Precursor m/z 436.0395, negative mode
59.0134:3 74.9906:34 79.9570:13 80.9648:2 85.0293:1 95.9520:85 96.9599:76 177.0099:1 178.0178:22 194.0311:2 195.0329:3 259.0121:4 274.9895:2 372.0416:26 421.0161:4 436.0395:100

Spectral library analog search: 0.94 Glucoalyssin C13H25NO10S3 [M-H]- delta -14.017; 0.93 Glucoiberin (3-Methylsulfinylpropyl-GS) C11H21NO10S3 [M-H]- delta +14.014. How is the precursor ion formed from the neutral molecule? [M-H]-. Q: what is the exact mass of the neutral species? 437.0484. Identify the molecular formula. C12H23NO10S3. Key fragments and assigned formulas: 421.0161 C11H19NO10S3-, 372.0416 C11H18NO9S2-, 195.0329 C6H11O5S-, 178.0178 C5H8NO4S-, 96.9599 HO4S-, 95.9520 O4S-, 79.9570 O3S-, 74.9906 C2H3OS-. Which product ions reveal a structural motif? 96.9599 = hydrogen sulfate; 79.9570 = SO3 radical anion. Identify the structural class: Organooxygen compounds / Carbohydrates and carbohydrate conjugates. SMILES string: C[S+]([O-])CCCCC(=NOS(=O)(=O)O)SC1OC(CO)C(O)C(O)C1O. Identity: Glucoraphanin. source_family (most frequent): Brassicaceae. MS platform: Orbitrap ID-X. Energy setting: merged NCE 20/30/60.
